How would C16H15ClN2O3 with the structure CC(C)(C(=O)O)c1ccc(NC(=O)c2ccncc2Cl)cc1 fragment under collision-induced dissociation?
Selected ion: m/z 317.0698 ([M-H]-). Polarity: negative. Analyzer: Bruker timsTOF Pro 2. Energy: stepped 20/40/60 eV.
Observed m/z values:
intense, >30%	237.103; 273.080
moderate, 5-30%	317.070; 235.088; 160.076
faint, <5%	78.035
Ion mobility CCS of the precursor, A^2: 178.1
